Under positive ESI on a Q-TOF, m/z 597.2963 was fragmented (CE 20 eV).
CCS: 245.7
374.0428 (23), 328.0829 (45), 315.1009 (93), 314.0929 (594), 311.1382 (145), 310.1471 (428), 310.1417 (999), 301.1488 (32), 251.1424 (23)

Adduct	[2M+Na]+
Formula	C17H21NO3
Fragments	310.1417 C17H21NNaO3+
